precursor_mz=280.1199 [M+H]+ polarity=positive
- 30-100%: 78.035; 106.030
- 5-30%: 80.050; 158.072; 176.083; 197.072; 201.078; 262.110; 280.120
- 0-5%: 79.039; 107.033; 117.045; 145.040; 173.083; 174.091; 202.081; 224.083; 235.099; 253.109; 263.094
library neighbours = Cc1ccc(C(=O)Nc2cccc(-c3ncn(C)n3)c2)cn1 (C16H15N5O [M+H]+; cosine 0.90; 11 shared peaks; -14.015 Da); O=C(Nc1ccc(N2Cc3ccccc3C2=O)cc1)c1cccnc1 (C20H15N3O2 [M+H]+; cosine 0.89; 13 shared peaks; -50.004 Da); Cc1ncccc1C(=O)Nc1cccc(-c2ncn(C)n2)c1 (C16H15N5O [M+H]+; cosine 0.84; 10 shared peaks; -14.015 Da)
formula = C15H13N5O
fragments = 263.094 C15H11N4O+, 262.110 C15H12N5+, 201.078 C10H9N4O+, 197.072 C12H9N2O+, 158.072 C9H8N3+, 106.030 C6H4NO+, 80.050 C5H6N+, 78.035 C5H4N+
rdbe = 12
smiles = Cn1cnc(-c2cccc(NC(=O)c3cccnc3)c2)n1
name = N-[3-(1-methyl-1H-1,2,4-triazol-3-yl)phenyl]pyridine-3-carboxamide
instrument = Bruker timsTOF Pro 2
collision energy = 40 eV
ccs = 173.0
